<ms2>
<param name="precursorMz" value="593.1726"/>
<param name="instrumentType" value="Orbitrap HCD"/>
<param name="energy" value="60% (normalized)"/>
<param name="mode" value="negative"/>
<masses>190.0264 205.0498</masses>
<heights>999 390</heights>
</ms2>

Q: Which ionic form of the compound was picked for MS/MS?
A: [M+HCOO]-
Q: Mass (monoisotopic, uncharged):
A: 548.1741
Q: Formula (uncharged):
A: C23H32O15
Q: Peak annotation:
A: 205.0498 C11H9O4-, 190.0264 C10H6O4-
Q: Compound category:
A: Hydroxycinnamic acids and derivatives
Q: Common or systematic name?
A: Sibiricose A6
Q: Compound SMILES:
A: COc1cc(C=CC(=O)OC2C(O)C(CO)OC2(CO)OC2OC(CO)C(O)C(O)C2O)cc(OC)c1O
